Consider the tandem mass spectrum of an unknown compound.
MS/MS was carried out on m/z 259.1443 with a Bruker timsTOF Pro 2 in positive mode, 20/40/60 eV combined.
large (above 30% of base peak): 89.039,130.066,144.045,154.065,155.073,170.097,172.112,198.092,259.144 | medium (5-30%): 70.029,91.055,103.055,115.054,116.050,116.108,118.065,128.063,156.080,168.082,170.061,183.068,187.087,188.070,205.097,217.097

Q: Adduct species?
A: [M+H]+
Q: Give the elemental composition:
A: C15H18N2O2
Q: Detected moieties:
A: amide; alcohol; benzene ring; indole
Q: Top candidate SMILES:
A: O=C(NCCO)c1cc2ccccc2n1CC1CC1
